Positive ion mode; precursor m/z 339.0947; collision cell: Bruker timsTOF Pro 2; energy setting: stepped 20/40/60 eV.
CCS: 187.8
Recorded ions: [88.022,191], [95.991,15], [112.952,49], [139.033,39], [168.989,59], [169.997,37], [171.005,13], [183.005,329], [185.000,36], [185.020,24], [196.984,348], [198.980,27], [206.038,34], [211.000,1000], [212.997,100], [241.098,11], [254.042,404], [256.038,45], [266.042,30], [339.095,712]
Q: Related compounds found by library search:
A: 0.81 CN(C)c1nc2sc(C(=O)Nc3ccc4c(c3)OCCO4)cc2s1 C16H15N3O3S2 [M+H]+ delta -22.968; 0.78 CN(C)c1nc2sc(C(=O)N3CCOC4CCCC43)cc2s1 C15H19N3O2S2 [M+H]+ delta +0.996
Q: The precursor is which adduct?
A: [M+H]+
Q: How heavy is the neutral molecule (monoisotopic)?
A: 338.0871
Q: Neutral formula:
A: C14H18N4O2S2
Q: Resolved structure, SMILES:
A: CCN1CCC(NC(=O)c2cc3sc(N(C)C)nc3s2)C1=O
Q: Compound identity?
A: 2-(dimethylamino)-N-(1-ethyl-2-oxopyrrolidin-3-yl)thieno[2,3-d][1,3]thiazole-5-carboxamide
